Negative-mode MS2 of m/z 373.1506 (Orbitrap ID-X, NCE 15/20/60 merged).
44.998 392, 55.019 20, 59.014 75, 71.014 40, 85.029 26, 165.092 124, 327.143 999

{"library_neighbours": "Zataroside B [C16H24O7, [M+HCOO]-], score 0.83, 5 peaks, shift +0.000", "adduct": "[M+HCOO]-", "neutral_mass": "328.1522", "formula": "C16H24O7", "precursor_ion": "C17H25O9-", "smiles": "c1(CCC(C)O)ccc(OC2OC(CO)C(O)C(O)C2O)cc1"}
